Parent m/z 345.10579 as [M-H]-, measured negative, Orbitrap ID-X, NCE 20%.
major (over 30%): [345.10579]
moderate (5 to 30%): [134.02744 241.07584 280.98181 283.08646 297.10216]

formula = C13H22N4O3S2
smiles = CSCC(C)(O)CNc1ccc(S(=O)(=O)NCC2CC2)nn1
